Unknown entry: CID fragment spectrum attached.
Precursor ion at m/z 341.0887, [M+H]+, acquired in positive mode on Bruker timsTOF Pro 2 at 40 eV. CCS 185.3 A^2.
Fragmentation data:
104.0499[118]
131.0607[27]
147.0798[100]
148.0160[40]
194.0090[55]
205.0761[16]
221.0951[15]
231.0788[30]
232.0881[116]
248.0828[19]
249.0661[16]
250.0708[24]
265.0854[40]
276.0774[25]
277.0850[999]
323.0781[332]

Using [M+H]+, the arithmetic 341.0887 - 1.0073 gives 340.0814 Da for M.
Q: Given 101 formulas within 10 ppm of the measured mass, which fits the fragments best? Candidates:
C11H15F3N4O3S -0.8 ppm, 100%
C13H13FN4O6 -1.4 ppm, 100%
C16H12N4O5 +1.9 ppm, 100%
Tied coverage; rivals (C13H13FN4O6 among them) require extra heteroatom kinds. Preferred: C16H12N4O5, +1.9 ppm, RDBE 13.
Here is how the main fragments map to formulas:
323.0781 C16H11N4O4+, loss of water (H2O)
232.0881 C15H10N3+, loss of CH3NO5
194.0090 C8H4NO5+, loss of C8H9N3
Substructure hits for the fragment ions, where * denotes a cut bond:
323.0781 *C(=O)c1cc(C(=O)Nc2ccc(C)c3cn[nH]c23)cc([N+](=O)[O-])c1
194.0090 *C(=O)c1cc(C(=O)O)cc([N+](=O)[O-])c1
The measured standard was 3-[(4-methyl-1H-indazol-7-yl)carbamoyl]-5-nitrobenzoic acid (C16H12N4O5), SMILES Cc1ccc(NC(=O)c2cc(C(=O)O)cc([N+](=O)[O-])c2)c2[nH]ncc12.
